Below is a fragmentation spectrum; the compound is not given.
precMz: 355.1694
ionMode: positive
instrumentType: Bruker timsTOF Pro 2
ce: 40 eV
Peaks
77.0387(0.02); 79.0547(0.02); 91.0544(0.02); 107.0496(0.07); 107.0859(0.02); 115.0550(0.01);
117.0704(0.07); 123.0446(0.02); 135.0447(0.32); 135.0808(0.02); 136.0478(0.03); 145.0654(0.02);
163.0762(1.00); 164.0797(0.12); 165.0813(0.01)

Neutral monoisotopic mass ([M+H]+): 355.1694 - 1.0073 = 354.1621 Da
Mass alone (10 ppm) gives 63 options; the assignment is C17H26N2O4S, error +2.2 ppm, RDBE 6.
Fragment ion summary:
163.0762 C10H11O2+, loss of C7H16N2O2S
135.0447 C8H7O2+, loss of C9H20N2O2S
117.0704 C9H9+, loss of C8H18N2O4S
107.0496 C7H7O+, loss of C10H20N2O3S
The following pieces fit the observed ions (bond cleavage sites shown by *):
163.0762 *Cc1cccc2c1OCCCO2
Confirmed: CS(=O)(=O)NC1CCCCC1NCc1cccc2c1OCCCO2 (C17H26N2O4S).
